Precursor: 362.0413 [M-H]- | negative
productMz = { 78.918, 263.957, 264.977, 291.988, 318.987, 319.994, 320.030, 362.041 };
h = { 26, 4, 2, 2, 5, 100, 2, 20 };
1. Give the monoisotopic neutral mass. 363.0495
2. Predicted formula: C15H15BrFN5
3. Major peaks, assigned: 319.994 C12H8BrFN5-, 318.987 C12H7BrFN5-, 78.918 Br-
4. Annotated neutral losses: C3H6 (propene) to 319.994
5. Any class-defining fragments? 78.918 = bromide
6. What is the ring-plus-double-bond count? 10
7. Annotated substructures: benzene ring; imidazole; aryl fluoride; aryl bromide
8. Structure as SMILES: Cc1nc(-c2cnc(-c3ccc(Br)cc3F)[nH]2)n(C(C)C)n1
9. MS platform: Orbitrap ID-X
10. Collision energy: NCE 45%
